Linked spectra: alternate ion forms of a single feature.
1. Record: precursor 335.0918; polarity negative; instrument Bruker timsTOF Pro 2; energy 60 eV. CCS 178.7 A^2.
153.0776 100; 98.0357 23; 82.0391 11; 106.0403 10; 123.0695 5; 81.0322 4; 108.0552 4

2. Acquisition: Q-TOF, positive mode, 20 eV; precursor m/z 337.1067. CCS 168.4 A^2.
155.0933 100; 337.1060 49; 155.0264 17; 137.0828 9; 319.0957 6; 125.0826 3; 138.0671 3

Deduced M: 336.0991 from 335.0918 as [M-H]-; 336.0994 from 337.1067 as [M+H]+.
Q: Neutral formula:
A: C15H17ClN4O3
Q: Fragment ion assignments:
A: from the [M+H]+ precursor, 319.0957 C15H16ClN4O2+; 155.0933 C6H11N4O+; 155.0264 C8H8ClO+; 137.0828 C6H9N4+; 125.0826 C5H9N4+
Q: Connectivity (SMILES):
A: COc1cccc(Cl)c1CC(=O)NC1CCOC1c1ncn[nH]1
